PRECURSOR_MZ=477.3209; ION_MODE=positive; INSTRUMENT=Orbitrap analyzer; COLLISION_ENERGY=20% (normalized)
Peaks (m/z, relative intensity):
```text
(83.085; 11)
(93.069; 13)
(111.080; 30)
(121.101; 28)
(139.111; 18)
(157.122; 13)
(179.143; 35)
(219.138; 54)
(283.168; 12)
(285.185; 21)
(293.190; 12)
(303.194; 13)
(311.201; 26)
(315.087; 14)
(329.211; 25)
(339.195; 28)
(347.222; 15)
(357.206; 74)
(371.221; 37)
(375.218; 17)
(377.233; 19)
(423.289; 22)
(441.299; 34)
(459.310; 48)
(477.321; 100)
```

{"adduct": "[M+H]+", "neutral_mass": "476.3138", "precursor_ion": "C28H45O6+", "fragments": "459.310 C28H43O5+, 371.221 C23H31O4+, 357.206 C22H29O4+, 219.138 C14H19O2+, 179.143 C12H19O+", "neutral_losses": "H2O (water) to 459.310", "formula": "C28H44O6", "rdbe": "7", "class": "Bile acids, alcohols and derivatives", "groups": "ketone; alcohol; steroid-type tetracycle", "name": "Ergosta-7,24(28)-dien-6-one, 2,3,14,20,22-pentahydroxy-, (2beta,3beta,5beta,22R)-", "smiles": "C(=C)(CC(O)C(C)(O)C1CCC2(O)C3=CC(=O)C4CC(O)C(O)CC4(C)C3CCC12C)C(C)C"}
